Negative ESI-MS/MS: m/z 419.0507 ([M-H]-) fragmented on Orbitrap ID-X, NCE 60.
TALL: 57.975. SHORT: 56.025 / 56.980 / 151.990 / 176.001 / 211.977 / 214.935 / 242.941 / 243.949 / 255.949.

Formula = C19H18Cl2N4OS
Groups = ketone; thioether; benzene ring; aryl chloride
Smiles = Cc1cc(C)c(C(=O)CSc2nnc(-c3ccc(Cl)cc3Cl)n2N)c(C)c1
